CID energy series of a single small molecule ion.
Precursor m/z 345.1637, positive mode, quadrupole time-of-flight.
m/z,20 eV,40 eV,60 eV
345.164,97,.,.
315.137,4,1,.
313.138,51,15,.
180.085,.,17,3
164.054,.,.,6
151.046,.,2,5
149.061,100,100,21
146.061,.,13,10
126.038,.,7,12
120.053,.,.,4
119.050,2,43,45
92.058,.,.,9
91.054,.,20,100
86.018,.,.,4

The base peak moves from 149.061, C9H9O2+, at the lowest energy to 91.054, C7H7+, at the highest.
What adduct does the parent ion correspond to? [M+H]+. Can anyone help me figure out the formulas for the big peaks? 313.138 C18H21N2OS+, 180.085 C10H14NS+, 149.061 C9H9O2+, 146.061 C9H8NO+, 126.038 C6H8NS+, 119.050 C8H7O+, 91.054 C7H7+. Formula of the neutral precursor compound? C19H24N2O2S. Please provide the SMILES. O(C)Cc1ccccc1C(=O)N1CCCC(c2nc(C)c(C)s2)C1. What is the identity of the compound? 3-(4,5-dimethyl-1,3-thiazol-2-yl)-1-[2-(methoxymethyl)benzoyl]piperidine.
